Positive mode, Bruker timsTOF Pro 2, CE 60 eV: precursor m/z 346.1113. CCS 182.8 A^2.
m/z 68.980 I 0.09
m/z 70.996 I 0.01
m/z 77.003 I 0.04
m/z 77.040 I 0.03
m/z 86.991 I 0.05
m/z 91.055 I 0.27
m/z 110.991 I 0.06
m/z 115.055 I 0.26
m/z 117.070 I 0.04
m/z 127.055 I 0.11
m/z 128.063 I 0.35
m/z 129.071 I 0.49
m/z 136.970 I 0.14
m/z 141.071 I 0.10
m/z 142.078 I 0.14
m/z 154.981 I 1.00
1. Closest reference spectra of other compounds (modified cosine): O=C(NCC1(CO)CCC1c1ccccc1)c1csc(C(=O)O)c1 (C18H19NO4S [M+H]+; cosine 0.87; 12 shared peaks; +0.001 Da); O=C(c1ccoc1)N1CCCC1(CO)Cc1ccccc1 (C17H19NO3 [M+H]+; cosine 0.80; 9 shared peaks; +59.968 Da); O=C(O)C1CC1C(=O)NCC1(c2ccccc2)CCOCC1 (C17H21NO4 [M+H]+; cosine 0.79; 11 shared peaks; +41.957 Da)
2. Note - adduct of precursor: [M+H]+
3. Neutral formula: C18H19NO4S
4. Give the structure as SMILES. C1CC(CO)(CNC(=O)c2cc(C(=O)O)cs2)C1c1ccccc1
